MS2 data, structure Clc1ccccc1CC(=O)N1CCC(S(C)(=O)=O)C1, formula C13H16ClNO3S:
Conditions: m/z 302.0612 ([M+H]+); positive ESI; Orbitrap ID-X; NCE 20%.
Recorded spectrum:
LARGE (30-100%):
302.0615	150.0583
MEDIUM (5-30%):
125.0153	62.0184
SMALL (0-5%):
209.0157
